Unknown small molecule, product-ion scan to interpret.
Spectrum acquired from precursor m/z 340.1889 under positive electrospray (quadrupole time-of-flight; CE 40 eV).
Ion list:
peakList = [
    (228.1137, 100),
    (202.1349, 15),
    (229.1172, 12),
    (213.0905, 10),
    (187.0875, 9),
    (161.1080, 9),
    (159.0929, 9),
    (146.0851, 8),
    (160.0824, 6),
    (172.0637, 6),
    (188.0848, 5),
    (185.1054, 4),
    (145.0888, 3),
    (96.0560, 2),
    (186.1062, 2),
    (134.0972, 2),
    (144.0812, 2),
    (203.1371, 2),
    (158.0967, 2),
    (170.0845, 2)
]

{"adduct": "[M+H]+", "neutral_mass": "339.1808", "precursor_ion": "C17H22N7O+", "fragments": "228.1137 C13H14N3O+, 202.1349 C12H16N3+", "formula": "C17H21N7O", "rdbe": "11", "groups": "urea; benzene ring; pyrazole", "smiles": "Cc1cc(C)cc(-n2nc(C)cc2NC(=O)NC(C)c2nc[nH]n2)c1"}
